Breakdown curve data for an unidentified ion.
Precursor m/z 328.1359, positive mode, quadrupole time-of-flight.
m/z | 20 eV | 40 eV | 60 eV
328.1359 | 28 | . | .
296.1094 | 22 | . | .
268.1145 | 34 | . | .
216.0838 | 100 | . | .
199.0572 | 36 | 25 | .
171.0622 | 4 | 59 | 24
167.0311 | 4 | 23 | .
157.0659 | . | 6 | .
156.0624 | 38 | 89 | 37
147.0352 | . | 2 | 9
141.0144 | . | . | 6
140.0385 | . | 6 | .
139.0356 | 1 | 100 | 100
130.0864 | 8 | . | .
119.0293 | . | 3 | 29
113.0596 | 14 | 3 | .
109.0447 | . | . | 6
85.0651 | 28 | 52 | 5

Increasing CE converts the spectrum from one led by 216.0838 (C10H12F2NO2+) to one led by 139.0356 (C8H5F2+).
{"adduct": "[M+H]+", "fragments": "296.1094 C15H16F2NO3+, 268.1145 C14H16F2NO2+, 216.0838 C10H12F2NO2+, 199.0572 C10H9F2O2+, 171.0622 C9H9F2O+, 167.0311 C9H5F2O+, 156.0624 C8H8F2N+, 139.0356 C8H5F2+", "formula": "C16H19F2NO4", "smiles": "COC(=O)C(C)(NC(=O)C1CCOCC1)c1cc(F)ccc1F"}
